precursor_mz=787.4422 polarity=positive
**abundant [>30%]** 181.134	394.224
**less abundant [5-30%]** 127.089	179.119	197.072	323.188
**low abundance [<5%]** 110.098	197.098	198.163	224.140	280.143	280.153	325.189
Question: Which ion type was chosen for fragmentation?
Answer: [2M+H]+
Question: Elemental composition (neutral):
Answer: C22H27N5O2
Question: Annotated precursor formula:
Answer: C44H55N10O4+
Question: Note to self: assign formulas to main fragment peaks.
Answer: 394.224 C22H28N5O2+, 224.140 C11H18N3O2+, 197.072 C12H9N2O+, 181.134 C10H17N2O+, 179.119 C10H15N2O+
Question: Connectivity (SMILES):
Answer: Cc1nc(-c2ccccc2)ncc1C(=O)NC1CCN(C2CCN(C)C2=O)CC1
Question: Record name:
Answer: 4-methyl-N-[1-(1-methyl-2-oxopyrrolidin-3-yl)piperidin-4-yl]-2-phenylpyrimidine-5-carboxamide
Question: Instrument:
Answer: Bruker timsTOF Pro 2
Question: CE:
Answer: 60 eV
Question: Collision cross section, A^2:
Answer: 285.7
